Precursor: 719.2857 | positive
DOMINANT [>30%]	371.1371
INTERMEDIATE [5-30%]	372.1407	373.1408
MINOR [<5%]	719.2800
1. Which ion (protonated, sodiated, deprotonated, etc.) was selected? [2M+Na]+
2. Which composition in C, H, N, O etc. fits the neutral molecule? C21H20N2O3
3. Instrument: Bruker timsTOF Pro 2
4. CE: 20 eV
5. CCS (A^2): 258.8
